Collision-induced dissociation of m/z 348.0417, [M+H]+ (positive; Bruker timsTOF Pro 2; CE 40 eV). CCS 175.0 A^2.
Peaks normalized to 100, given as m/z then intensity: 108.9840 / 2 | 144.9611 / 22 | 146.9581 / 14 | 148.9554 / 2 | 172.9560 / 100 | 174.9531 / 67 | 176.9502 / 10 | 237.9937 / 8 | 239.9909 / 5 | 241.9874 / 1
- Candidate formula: C15H11Cl2N5O
- Functional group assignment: amide, benzene ring, pyrazole, aryl chloride
- Enter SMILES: Cc1ccc(-n2nccc2NC(=O)c2cc(Cl)ccc2Cl)nn1
